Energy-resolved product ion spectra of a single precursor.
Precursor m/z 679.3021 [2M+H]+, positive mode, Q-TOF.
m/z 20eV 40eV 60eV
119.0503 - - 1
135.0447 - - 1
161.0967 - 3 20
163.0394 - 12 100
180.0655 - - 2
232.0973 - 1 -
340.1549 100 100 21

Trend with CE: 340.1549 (C20H22NO4+) dominant early, 163.0394 (C9H7O3+) dominant late.
FRAGMENTS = 340.1549 C20H22NO4+, 163.0394 C9H7O3+, 161.0967 C11H13O+
FORMULA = C20H21NO4
SMILES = COc1cccc(C2CCCN2C(=O)c2cccc(CC(=O)O)c2)c1
